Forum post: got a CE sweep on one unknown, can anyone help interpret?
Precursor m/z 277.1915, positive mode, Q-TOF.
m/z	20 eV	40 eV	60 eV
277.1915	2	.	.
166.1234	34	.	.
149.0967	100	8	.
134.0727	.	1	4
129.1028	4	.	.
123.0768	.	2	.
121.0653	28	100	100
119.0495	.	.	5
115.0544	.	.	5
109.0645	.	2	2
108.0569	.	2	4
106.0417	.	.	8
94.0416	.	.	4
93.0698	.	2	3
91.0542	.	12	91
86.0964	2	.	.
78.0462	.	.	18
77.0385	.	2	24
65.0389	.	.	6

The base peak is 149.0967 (C10H13O+) when the collision energy is low and 121.0653 (C8H9O+) when it is high.
Adduct	[M+H]+
Formula	C16H24N2O2
Smiles	CC(Cc1cccc(OC)c1)NC(=O)NC1CC(C)C1
Name	1-[1-(3-methoxyphenyl)propan-2-yl]-3-(3-methylcyclobutyl)urea
